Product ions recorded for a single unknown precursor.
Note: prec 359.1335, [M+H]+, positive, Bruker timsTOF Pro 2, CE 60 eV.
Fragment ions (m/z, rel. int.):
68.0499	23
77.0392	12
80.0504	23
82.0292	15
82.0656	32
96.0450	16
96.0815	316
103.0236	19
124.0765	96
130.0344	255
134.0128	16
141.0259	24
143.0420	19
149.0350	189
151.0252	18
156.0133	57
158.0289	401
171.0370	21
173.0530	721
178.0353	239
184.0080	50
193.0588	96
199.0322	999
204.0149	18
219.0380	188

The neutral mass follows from [M+H]+ as 359.1335 - 1.0073 = 358.1262 Da.
Got 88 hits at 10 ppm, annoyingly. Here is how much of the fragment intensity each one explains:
C10H15FN10O4 +0.1 ppm, 100%
C15H17F3N4O3 +2.6 ppm, 100%
C13H14N10O3 +3.3 ppm, 100%
C11H16F2N10S +3.9 ppm, 100%
Spectrum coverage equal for C15H17F3N4O3 and C13H14N10O3. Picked C15H17F3N4O3, +2.6 ppm, RDBE 8.
What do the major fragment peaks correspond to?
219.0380 C8H6F3N2O2+, loss of C7H12N2O
178.0353 C6H5F3N2O+, loss of C9H13N2O2
158.0289 C6H4F2N2O+, loss of C9H14FN2O2
149.0350 C7H5N2O2+, loss of C8H13F3N2O
96.0815 C6H10N+, loss of C9H8F3N3O3
Parts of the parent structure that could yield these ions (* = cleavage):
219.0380 *C(=O)Nc1cnc(C(F)(F)F)cc1OC
178.0353 *Nc1cnc(C(F)(F)F)cc1O*
149.0350 *C(=O)Nc1cnc(*)cc1OC
Solution: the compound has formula C15H17F3N4O3 and SMILES COc1cc(C(F)(F)F)ncc1NC(=O)NC1CC(=O)N(C2CC2)C1.
